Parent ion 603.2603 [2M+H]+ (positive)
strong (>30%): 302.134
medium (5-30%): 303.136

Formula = C11H14F3N7
Instrument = Bruker timsTOF Pro 2
Collision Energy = 20 eV
Ccs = 232.4
